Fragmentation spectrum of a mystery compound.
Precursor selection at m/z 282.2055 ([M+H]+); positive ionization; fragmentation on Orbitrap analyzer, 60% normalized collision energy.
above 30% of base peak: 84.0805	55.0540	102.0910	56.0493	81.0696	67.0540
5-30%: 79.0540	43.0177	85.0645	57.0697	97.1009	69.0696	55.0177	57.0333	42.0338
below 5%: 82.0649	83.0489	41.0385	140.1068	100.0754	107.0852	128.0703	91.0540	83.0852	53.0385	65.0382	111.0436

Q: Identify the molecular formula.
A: C16H27NO3
Q: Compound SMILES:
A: CC=CCCCCC(=O)C(C)C(=O)N1CCCC1CO
Q: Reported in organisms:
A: Penicillium citrinum
